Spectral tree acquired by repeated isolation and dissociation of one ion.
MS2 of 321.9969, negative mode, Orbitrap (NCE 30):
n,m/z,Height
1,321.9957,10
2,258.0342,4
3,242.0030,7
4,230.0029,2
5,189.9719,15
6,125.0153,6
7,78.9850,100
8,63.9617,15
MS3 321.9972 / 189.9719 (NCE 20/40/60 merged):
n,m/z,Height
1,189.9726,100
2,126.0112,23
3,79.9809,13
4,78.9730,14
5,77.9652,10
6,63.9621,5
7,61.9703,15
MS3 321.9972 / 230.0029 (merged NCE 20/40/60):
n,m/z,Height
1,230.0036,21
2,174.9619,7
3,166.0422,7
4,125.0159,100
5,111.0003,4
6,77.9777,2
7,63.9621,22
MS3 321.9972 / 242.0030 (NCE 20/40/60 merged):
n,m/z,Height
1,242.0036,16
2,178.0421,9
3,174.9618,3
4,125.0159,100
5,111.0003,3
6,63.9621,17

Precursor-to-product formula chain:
C11H13ClNO4S2-, minus CH4O2S gives C10H9ClNO2S-
ADDUCT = [M-H]-
FORMULA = C11H14ClNO4S2
SMILES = CC1(NS(=O)(=O)c2ccc(Cl)cc2)CCS(=O)(=O)C1
